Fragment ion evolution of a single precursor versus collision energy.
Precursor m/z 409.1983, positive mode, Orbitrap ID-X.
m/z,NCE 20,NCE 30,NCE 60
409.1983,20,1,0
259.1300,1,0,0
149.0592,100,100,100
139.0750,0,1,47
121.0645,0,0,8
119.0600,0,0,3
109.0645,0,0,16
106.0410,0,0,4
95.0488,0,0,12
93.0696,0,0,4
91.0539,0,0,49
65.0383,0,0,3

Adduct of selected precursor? [M+H]+
Interpreted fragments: 149.0592 C9H9O2+; 109.0645 C7H9O+; 91.0539 C7H7+
Proposed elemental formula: C21H24N6O3
Compound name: 1-{5,7-dimethyl-[1,2,4]triazolo[1,5-a]pyrimidine-2-carbonyl}-4-(3-methoxy-4-methylbenzoyl)piperazine
Predicted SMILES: O(C)c1cc(C(=O)N2CCN(C(=O)c3nc4nc(C)cc(C)n4n3)CC2)ccc1C
